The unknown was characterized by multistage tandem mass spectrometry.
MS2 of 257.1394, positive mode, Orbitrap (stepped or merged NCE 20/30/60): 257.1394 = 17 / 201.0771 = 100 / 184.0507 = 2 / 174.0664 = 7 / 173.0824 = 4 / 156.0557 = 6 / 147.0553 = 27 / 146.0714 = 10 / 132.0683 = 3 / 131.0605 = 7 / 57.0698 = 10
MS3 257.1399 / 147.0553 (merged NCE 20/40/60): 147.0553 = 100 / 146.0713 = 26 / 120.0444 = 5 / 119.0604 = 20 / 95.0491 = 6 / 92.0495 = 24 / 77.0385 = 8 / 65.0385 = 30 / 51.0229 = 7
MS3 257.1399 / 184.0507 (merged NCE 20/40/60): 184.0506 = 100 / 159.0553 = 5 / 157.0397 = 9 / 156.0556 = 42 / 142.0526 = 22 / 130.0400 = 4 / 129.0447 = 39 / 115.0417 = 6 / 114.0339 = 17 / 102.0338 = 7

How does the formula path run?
C14H17N4O+, minus C4H11N gives C10H6N3O+
Adduct: [M+H]+
Formula: C14H16N4O
Smiles: CC(C)(C)n1cc(-c2cccc3[nH]c(=O)[nH]c23)cn1
